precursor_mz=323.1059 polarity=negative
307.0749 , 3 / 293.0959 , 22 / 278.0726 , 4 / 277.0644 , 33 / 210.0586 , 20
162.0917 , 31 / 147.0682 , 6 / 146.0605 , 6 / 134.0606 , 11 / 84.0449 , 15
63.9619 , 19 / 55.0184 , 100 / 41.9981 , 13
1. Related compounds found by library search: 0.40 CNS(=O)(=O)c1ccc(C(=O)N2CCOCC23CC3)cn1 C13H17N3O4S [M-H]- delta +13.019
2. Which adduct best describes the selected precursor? [M-H]-
3. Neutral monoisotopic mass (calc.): 324.1144
4. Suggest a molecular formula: C15H20N2O4S
5. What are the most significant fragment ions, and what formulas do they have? 293.0959 C14H17N2O3S-; 277.0644 C13H13N2O3S-; 55.0184 C3H3O-
6. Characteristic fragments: 41.9981 = cyanate
7. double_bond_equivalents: 7
8. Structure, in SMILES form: C1CCc2ccc(S(=O)(=O)NC(=O)C3(C)COC3)cc2N1C
9. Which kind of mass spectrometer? Orbitrap ID-X
10. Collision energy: NCE 60%
